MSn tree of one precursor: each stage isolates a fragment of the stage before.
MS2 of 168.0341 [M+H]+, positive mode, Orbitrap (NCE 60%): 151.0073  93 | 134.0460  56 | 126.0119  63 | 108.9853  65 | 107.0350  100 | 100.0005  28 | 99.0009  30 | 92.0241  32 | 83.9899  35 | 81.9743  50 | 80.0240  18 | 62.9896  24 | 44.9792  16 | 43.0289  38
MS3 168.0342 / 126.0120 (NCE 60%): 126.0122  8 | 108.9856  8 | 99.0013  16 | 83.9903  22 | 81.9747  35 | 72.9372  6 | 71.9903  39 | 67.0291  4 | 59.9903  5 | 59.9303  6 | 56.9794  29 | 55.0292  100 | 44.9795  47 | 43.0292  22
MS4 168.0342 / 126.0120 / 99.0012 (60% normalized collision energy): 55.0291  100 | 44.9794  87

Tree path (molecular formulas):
C5H6N5S+, minus CH2N2 gives C4H4N3S+, minus CHN gives C3H3N2S+
FORMULA	C5H5N5S
CLASS	Purines and purine derivatives
SMILES	Nc1nc(S)c2[nH]cnc2n1
NAME	6-Thioguanine
